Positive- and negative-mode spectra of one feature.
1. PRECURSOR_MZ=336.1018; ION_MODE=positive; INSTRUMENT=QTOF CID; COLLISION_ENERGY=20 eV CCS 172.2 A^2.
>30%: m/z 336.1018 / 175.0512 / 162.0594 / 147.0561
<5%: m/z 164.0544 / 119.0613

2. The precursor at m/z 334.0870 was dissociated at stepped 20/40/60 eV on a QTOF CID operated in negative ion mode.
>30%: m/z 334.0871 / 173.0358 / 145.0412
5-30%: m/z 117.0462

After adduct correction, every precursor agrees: 335.0945 from 336.1018 as [M+H]+, 335.0943 from 334.0870 as [M-H]-.
What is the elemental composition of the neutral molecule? C15H17N3O4S. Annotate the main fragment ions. from the [M+H]+ precursor, 175.0512 C9H7N2O2+, 162.0594 C6H12NO2S+, 147.0561 C8H7N2O+. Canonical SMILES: O=S1(=O)CCC2CN(C(=O)Cn3c(=O)[nH]c4ccccc43)CC21.
